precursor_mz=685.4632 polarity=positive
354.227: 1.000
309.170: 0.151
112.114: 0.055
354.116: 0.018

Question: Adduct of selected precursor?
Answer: [2M+Na]+
Question: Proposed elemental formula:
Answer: C18H29N5O
Question: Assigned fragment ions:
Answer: 354.227 C18H29N5NaO+; 112.114 C7H14N+
Question: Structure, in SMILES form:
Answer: CN1CCN(c2cccc(C(=O)NCC(C3CC3)N(C)C)n2)CC1
Question: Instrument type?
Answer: Bruker timsTOF Pro 2
Question: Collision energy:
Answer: 60 eV
Question: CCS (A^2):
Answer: 274.4
